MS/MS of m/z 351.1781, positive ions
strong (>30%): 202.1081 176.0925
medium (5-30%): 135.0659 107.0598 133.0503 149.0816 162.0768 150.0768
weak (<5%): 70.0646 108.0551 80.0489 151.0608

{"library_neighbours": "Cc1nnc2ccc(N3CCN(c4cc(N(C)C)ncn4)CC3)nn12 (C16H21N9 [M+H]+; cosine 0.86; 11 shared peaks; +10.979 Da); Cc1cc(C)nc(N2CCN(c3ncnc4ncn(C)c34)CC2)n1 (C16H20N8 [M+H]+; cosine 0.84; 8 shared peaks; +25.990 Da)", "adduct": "[M+H]+", "neutral_mass": "350.1716", "formula": "C16H18N10", "precursor_ion": "C16H19N10+", "fragments": "202.1081 C10H12N5+; 176.0925 C8H10N5+; 162.0768 C7H8N5+; 150.0768 C6H8N5+; 135.0659 C6H7N4+; 133.0503 C6H5N4+; 70.0646 C4H8N+", "smiles": "Cc1nnc2ccc(N3CCN(c4ncnc5c4ncn5C)CC3)nn12", "instrument": "Orbitrap ID-X", "collision_energy": "NCE 60"}
